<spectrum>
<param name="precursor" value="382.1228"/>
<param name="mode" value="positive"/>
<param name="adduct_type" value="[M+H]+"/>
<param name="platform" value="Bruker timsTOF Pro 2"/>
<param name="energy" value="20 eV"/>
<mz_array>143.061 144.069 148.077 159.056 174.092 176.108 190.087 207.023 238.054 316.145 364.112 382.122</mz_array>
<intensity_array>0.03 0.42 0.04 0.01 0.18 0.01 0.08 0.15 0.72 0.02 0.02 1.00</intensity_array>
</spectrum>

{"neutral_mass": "381.1147", "precursor_ion": "C20H20N3O3S+", "fragments": "238.054 C11H12NO3S+; 174.092 C11H12NO+; 144.069 C9H8N2+", "formula": "C20H19N3O3S", "rdbe": "13", "groups": "amide, aniline nitrogen, sulfonamide, benzene ring, pyridine", "smiles": "CC(=O)N1c2ccc(S(=O)(=O)Nc3cccc4cccnc34)cc2CC1C", "name": "1-acetyl-2-methyl-N-(quinolin-8-yl)-2,3-dihydro-1H-indole-5-sulfonamide"}
